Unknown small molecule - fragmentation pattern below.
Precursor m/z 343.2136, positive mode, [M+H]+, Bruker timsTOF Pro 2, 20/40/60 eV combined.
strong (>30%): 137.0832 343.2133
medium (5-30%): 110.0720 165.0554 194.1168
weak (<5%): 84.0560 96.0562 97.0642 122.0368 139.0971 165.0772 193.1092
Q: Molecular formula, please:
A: C19H26N4O2
Q: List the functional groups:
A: amide, benzene ring
Q: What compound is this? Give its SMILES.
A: Cc1ccc(C(C)C)cc1OC(C)C(=O)N1CCn2c(C)nnc2C1
Q: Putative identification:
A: 2-[2-methyl-5-(propan-2-yl)phenoxy]-1-{3-methyl-5H,6H,7H,8H-[1,2,4]triazolo[4,3-a]pyrazin-7-yl}propan-1-one
